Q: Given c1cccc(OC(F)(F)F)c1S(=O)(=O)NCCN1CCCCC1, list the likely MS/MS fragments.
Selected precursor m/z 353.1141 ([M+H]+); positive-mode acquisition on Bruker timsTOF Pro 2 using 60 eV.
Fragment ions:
98.0975[100] C6H12N+; 95.0304[98]; 112.1132[65] C7H14N+; 111.0250[18]; 158.0180[15]; 84.0820[12] C5H10N+; 92.0264[12]; 75.0242[11]
